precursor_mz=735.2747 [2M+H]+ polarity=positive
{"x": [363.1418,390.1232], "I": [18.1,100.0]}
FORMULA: C20H18FN3O3
PRECURSOR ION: C40H37F2N6O6+
INSTRUMENT: Bruker timsTOF Pro 2
COLLISION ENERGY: 20/40/60 eV combined
CCS: 266.5
